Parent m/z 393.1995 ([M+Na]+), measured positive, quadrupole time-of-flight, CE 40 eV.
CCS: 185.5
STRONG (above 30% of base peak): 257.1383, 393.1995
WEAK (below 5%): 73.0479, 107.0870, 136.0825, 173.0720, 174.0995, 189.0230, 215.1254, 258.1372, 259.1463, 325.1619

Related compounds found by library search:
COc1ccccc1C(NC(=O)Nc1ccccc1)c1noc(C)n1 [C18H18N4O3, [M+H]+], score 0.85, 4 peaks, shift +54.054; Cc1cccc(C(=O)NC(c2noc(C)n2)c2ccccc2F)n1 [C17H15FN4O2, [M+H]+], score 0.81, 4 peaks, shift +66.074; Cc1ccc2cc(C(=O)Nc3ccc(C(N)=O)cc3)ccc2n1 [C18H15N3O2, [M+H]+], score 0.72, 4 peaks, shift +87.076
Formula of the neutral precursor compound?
C19H26N6O2
Molecular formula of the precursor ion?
C19H26N6NaO2+
Moieties:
amide, tertiary amine, pyridine, piperazine, pyrazole
Proposed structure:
CC(=O)N1CCN(Cc2cccc(NC(=O)CCCn3cccn3)n2)CC1
